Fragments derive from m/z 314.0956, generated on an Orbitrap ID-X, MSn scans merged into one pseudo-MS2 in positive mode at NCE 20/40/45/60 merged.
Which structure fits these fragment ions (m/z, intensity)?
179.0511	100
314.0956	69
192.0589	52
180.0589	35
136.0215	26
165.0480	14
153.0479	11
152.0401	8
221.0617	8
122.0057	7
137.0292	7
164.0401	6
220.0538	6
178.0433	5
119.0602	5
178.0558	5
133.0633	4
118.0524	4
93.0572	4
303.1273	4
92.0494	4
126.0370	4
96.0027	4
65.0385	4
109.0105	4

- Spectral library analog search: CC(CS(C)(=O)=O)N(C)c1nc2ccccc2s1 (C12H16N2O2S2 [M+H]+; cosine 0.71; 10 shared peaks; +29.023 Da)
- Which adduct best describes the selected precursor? [M+H]+
- Mass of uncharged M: 313.0885
- What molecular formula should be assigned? C16H15N3O2S
- Interpreted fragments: 221.0617 C10H11N3OS+, 192.0589 C9H10N3S+, 180.0589 C8H10N3S+, 179.0511 C8H9N3S+, 165.0480 C8H9N2S+
- Which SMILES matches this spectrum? Cc1cc(C)c2sc(NC(=O)COc3ccccc3)nc2n1
